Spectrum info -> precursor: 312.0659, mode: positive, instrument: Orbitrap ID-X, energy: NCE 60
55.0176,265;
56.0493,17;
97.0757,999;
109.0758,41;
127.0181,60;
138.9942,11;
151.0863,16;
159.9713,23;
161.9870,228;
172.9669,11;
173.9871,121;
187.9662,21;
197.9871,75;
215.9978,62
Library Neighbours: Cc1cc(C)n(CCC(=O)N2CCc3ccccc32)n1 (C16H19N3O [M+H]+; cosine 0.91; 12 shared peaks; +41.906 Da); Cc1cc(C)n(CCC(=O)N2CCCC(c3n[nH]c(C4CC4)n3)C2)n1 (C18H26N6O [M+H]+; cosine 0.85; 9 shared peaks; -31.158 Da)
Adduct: [M+H]+
Candidate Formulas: C9H14FN3O6S (-0.4 ppm), C20H9NO3 (+1.2 ppm), C13H15ClN3O2P (-1.3 ppm), C14H15Cl2N3O (-1.9 ppm); 32 CHNOPSFCl formulas within 5 ppm
Formula: C14H15Cl2N3O
Smiles: Cc1cc(C)n(CCC(=O)Nc2cc(Cl)cc(Cl)c2)n1
Name: N-(3,5-dichlorophenyl)-3-(3,5-dimethyl-1H-pyrazol-1-yl)propanamide
